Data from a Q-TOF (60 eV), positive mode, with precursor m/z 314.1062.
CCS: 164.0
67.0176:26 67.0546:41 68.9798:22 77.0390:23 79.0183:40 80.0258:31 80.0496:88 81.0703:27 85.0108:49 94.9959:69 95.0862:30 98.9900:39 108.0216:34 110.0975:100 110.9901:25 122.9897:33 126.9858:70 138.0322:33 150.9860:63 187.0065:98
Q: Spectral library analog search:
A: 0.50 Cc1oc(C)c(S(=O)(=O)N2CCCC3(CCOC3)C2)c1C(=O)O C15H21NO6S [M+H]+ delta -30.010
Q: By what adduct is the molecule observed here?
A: [M+H]+
Q: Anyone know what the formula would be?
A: C14H19NO5S
Q: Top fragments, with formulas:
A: 187.0065 C7H7O4S+, 110.0975 C7H12N+, 80.0496 C5H6N+
Q: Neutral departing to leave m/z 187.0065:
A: C7H13NO
Q: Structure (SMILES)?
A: Cc1oc(C)c(S(=O)(=O)N2CC3CCCC3C2)c1C(=O)O
Q: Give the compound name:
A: 2,5-dimethyl-4-{octahydrocyclopenta[c]pyrrole-2-sulfonyl}furan-3-carboxylic acid
